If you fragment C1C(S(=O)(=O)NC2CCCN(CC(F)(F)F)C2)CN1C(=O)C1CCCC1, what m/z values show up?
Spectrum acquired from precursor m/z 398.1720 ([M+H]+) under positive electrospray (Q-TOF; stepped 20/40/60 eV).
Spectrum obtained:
398.1726 = 100 <C16H27F3N3O3S+>
166.0846 = 79 <C7H11F3N+>
302.1151 = 28 <C10H19F3N3O2S+>
69.0709 = 9 <C5H9+>
273.0882 = 7 <C9H16F3N2O2S+>
138.0530 = 5 <C5H7F3N+>
110.0218 = 5 <C3H3F3N+>
97.0654 = 2 <C6H9O+>
221.1270 = 2
112.0373 = 2 <C3H5F3N+>
